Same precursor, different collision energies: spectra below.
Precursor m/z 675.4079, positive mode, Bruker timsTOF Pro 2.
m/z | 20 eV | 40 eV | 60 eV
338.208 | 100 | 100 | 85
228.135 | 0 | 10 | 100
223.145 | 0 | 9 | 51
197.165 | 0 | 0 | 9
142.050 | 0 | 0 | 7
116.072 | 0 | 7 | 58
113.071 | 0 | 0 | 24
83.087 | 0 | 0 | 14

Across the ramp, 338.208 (C17H28N3O4+) is the base peak at the low end and 228.135 (C10H18N3O3+) at the high end.
1. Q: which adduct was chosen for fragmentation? [2M+H]+
2. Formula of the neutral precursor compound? C17H27N3O4
3. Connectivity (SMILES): O=C(O)C1CCN(C(=O)NC2CCN(C(=O)C3CCCCC3)C2)C1
